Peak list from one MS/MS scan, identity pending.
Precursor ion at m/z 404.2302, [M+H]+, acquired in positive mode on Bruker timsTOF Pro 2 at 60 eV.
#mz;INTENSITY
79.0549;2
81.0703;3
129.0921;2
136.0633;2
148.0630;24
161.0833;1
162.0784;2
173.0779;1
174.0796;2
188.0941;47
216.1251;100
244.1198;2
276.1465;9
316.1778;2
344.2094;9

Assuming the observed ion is [M+H]+, M is 404.2302 - 1.0073 = 403.2229 Da.
There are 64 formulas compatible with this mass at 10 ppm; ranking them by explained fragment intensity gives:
C18H34N3O5P -1.7 ppm, 100%
C19H34ClN3O4 -2.1 ppm, 100%
C20H29N5O4 +2.4 ppm, 100%
C17H30FN5O5 -0.4 ppm, 98%
C18H31F2N5OS +2.9 ppm, 98%
Tie-break: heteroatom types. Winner C20H29N5O4 (+2.4 ppm, RDBE 9); runner-up C18H34N3O5P needs more element kinds.
Explained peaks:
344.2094 C18H26N5O2+, loss of C2H4O2
276.1465 C13H18N5O2+, loss of C7H12O2
216.1251 C11H14N5+, loss of C9H16O4
188.0941 C9H10N5+, loss of C11H20O4
148.0630 C6H6N5+, loss of C14H24O4
Top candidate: methyl 1-(9-{[4-(hydroxymethyl)oxan-4-yl]methyl}-9H-purin-6-yl)-3-methylpiperidine-3-carboxylate, C20H29N5O4, SMILES COC(=O)C1(C)CCCN(c2ncnc3c2ncn3CC2(CO)CCOCC2)C1
